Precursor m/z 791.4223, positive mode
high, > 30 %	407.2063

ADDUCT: [2M+Na]+
FORMULA: C21H28N4O3
INSTRUMENT: Bruker timsTOF Pro 2
COLLISION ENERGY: 60 eV
CCS: 277.0
